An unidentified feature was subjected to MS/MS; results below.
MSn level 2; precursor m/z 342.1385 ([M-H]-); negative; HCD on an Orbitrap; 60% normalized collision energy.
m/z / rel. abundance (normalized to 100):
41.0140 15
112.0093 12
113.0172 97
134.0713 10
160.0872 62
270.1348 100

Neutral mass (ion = [M-H]-): 342.1385 + 1.0073 = 343.1458 Da.
Within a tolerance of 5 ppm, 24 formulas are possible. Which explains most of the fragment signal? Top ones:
C9H25N7O3S2 -0.7 ppm, 76%
C15H23FN3O3P -1.0 ppm, 100%
C17H21N5OS -2.6 ppm, 100%
C9H20ClF2N9O +3.0 ppm, 76%
Coverage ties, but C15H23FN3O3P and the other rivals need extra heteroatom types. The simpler C17H21N5OS is right (-2.6 ppm; RDBE 10).
Key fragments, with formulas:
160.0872 C9H10N3-, loss of C8H10N2OS
134.0713 C7H8N3-, loss of C10H12N2OS
113.0172 C4H5N2S-, loss of C13H15N3O
112.0093 C4H4N2S-, loss of C13H16N3O
Which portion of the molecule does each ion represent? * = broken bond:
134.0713 *N(*)c1cc2c(nn1)CCC2
113.0172 *Nc1nc(C)cs1
112.0093 *Nc1nc(C)cs1
Final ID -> Cc1csc(NC(=O)C2CCCN(c3cc4c(nn3)CCC4)C2)n1 | C17H21N5OS
Configuration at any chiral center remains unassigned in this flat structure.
